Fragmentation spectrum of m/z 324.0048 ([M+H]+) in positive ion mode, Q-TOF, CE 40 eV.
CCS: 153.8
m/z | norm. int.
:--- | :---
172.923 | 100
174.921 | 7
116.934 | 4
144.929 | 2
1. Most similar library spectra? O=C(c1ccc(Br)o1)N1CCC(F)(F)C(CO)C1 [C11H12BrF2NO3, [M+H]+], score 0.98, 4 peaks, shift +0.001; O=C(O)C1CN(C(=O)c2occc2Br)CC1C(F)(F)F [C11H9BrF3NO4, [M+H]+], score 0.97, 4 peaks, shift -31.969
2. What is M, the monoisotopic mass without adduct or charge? 322.9969
3. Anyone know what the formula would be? C11H12BrF2NO3
4. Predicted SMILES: C1(F)(F)CCN(C(=O)c2occc2Br)CC1CO
